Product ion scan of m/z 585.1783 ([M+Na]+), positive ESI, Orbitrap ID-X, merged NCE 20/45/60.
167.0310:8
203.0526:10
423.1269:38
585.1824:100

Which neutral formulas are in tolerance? C24H34O15 (-1.2 ppm), C28H35ClN2O6S (-2.4 ppm), C20H36ClFN4O9S (+2.7 ppm); 317 CHNOPSFCl formulas within 5 ppm. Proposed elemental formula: C24H34O15. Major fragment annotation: 423.1269 C18H24NaO10+; 203.0526 C6H12NaO6+; 167.0310 C6H8NaO4+. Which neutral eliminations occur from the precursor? C6H10O5 (an anhydrohexose) to 423.1269. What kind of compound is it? Cinnamic acids and derivatives. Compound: Glomeratose A. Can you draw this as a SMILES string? COc1cc(C=CC(=O)OC2C(O)C(CO)OC2(CO)OC2OC(CO)C(O)C(O)C2O)cc(OC)c1OC. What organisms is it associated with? Polygala sibirica, Polygala glomerata and others.
